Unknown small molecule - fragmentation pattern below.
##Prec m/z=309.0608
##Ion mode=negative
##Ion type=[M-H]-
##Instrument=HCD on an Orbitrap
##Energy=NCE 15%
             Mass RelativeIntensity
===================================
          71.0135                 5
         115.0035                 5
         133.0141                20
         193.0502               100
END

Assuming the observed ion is [M-H]-, M is 309.0608 + 1.0073 = 310.0681 Da.
There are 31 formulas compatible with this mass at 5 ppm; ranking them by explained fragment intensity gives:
C9H15ClN4O6 +0.2 ppm, 100%
C7H17ClF2N4O3S +0.9 ppm, 100%
C10H18F4O2S2 -1.2 ppm, 100%
C12H16F2O5S -1.9 ppm, 100%
C14H14O8 -2.6 ppm, 100%
Parsimony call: C14H14O8 (-2.6 ppm, RDBE 8) beats C9H15ClN4O6, which covers the fragments equally but needs more heteroatom kinds.
With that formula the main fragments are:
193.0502 C10H9O4-, loss of C4H4O4
133.0141 C4H5O5-, loss of a feruloyl unit (C10H8O3)
115.0035 C4H3O4-, loss of C10H10O4
71.0135 C3H3O2-, loss of C11H10O6
Natural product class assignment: Shikimates and Phenylpropanoids > Phenylpropanoids (C6-C3)
Structure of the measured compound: feruloyl malate, C14H14O8, COc1cc(C=CC(=O)OC(CC(=O)O)C(=O)O)ccc1O.
